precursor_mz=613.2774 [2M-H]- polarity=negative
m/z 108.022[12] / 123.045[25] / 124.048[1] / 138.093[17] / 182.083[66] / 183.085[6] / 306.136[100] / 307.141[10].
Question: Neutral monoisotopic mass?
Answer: 307.1420
Question: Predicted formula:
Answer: C16H21NO5
Question: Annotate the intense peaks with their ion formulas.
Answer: 306.136 C16H20NO5-, 182.083 C9H12NO3-, 123.045 C7H7O2-
Question: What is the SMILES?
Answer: COc1ccccc1OCCC(=O)N1CCCC(C(=O)O)C1
Question: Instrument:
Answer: Bruker timsTOF Pro 2
Question: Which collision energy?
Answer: stepped 20/40/60 eV
Question: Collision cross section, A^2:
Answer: 240.4
